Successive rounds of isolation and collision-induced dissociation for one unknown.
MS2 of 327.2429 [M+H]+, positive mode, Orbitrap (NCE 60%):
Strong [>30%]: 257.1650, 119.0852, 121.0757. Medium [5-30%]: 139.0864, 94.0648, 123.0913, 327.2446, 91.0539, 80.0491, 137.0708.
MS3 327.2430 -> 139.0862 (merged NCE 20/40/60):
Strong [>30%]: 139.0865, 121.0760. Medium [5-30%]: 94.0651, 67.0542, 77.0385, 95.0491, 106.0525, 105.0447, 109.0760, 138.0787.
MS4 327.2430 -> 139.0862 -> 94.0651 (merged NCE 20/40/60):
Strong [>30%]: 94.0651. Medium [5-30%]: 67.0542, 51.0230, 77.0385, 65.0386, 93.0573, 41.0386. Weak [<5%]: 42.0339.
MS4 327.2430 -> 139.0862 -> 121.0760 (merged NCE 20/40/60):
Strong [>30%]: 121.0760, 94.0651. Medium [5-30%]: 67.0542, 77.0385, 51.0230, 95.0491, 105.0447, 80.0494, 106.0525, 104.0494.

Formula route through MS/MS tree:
C21H31N2O+ -(C14H20)-> C7H11N2O+ -(CH3NO)-> C6H8N+
C21H31N2O+ -(C14H20)-> C7H11N2O+ -(H2O)-> C7H9N2+
- So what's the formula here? C21H30N2O
- Into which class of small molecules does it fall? Organic oxygen compounds > Organooxygen compounds > Ethers
- What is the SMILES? c1(C)cc(C)cc(C)c1Oc1nc(C)cc(NC(CC)CC)c1C
